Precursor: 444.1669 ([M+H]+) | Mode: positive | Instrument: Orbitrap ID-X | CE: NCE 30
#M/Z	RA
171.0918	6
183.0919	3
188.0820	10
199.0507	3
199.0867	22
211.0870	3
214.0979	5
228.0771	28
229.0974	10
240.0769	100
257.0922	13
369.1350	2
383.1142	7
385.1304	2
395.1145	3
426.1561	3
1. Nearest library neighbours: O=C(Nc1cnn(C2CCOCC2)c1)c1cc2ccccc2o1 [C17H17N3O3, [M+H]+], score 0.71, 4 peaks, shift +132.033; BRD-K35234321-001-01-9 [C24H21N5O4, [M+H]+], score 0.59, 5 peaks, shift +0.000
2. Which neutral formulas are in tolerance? C24H21N5O4 (+0.6 ppm), C16H31ClFN5O2S2 (+1.0 ppm), C13H29ClF3N5O4S (+3.5 ppm), C20H29NO8S (-4.0 ppm); 100 CHNOPSFCl formulas within 5 ppm
3. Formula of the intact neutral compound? C24H21N5O4
4. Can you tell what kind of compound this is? Benzodiazines
5. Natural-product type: Alkaloids / Anthranilic acid alkaloids
6. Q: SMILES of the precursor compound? CC1NC2N(C1=O)c1ccccc1C21CC2C(=O)N(C)C(O1)c1nc3ccccc3c(=O)n12
7. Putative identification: Cottoquinazoline F
8. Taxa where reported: Aspergillus fischeri
